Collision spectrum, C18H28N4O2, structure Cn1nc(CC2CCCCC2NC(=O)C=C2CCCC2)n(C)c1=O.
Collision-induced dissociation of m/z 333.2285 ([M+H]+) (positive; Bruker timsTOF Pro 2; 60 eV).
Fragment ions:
big peaks (> 30 %): 79.055 81.071 109.066 126.067
mid-size peaks (5–30 %): 77.039 208.145
small peaks (≤ 5 %): 128.083 140.083
